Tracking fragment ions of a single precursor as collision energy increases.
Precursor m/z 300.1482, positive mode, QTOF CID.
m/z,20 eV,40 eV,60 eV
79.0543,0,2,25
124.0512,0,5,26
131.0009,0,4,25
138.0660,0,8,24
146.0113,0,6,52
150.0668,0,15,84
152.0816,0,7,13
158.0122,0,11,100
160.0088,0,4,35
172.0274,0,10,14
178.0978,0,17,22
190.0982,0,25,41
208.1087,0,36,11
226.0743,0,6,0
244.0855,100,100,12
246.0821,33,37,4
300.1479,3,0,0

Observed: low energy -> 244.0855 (C10H15ClN3O2+) base peak; high energy -> 158.0122 (C5H5ClN3O+) base peak.
{"adduct": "[M+H]+", "formula": "C14H22ClN3O2", "smiles": "CC(C)(C)n1ncc(N2CCCC(CO)C2)c(Cl)c1=O"}
